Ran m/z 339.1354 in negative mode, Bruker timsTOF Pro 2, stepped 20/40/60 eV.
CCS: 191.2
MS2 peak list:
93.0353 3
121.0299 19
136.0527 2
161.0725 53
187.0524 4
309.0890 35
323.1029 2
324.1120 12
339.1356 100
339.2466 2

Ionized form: [M-H]-
Precursor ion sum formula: C19H19N2O4-
Major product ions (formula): 324.1120 C18H16N2O4-, 309.0890 C17H13N2O4-, 187.0524 C10H7N2O2-, 161.0725 C9H9N2O-
What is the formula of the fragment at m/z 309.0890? C17H13N2O4-
Neutral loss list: CH3 (a methyl radical) to 324.1120
Anyone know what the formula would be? C19H20N2O4
Hydrogen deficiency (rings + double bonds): 11
Substructure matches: amide; lactam; methoxy; benzene ring
What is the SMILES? COc1ccc(C(=O)Nc2ccc3c(c2)CCNC3=O)c(C)c1OC
